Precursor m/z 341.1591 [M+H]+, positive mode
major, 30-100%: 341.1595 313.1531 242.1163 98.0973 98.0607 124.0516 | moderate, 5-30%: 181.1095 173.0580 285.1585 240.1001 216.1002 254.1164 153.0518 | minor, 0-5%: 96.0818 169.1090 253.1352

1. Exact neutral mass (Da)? 340.1511
2. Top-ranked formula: C16H19F3N4O
3. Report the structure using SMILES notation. CCN(CCc1ccc(C(F)(F)F)cc1)C(=O)c1nnn(C)c1C
4. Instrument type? Bruker timsTOF Pro 2
5. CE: 20 eV
6. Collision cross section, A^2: 171.3
